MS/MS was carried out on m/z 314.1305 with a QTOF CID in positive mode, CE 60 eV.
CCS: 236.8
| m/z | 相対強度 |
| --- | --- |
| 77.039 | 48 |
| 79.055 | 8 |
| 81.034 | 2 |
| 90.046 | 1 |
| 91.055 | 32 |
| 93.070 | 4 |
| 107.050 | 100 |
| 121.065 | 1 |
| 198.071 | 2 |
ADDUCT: [M+H]+
CANDIDATE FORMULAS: C17H16FN3O2 (+1.8 ppm), C12H17ClFN7 (+4.5 ppm), C13H22ClF2NO3 (-7.7 ppm); 35 CHNOPSFCl formulas within 10 ppm
FORMULA: C17H16FN3O2
DIAGNOSTIC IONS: 77.039 = phenyl
SMILES: CNC(=O)COc1cccc(CNc2ccc(F)cc2C#N)c1
